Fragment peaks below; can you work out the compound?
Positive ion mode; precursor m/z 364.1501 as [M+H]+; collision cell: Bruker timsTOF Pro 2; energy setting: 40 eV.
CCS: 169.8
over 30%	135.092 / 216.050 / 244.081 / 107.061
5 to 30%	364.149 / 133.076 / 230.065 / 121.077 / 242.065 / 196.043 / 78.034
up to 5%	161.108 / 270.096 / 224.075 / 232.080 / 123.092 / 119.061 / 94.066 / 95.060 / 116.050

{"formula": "C16H16F3N7", "smiles": "FC(F)(F)c1nc(N2CCCN(c3ccccn3)CC2)c2nc[nH]c2n1"}
